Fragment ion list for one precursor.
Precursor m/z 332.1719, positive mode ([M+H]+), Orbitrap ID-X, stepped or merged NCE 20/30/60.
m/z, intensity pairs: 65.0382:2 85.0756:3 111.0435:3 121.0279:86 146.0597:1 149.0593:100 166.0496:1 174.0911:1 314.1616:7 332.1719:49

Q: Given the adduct [M+H]+, what is the neutral mass? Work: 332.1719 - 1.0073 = 331.1646 Da.
With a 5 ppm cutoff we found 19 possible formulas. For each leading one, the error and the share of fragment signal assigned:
C16H21N5O3 +0.6 ppm, 100%
C13H22FN5O4 -2.9 ppm, 99%
C11H22ClN9O +3.1 ppm, 99%
C10H22N9O2P +3.7 ppm, 100%
C14H26N3O4P -4.4 ppm, 99%
Rather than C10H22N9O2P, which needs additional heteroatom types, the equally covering C16H21N5O3 is selected (+0.6 ppm, RDBE 9).
Here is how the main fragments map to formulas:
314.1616 C16H20N5O2+, loss of water (H2O)
149.0593 C9H9O2+, loss of C7H13N5O
121.0279 C7H5O2+, loss of C9H17N5O
The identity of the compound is CCOc1ccc(C(=O)NCc2nc(OC)nc(N(C)C)n2)cc1, formula C16H21N5O3.
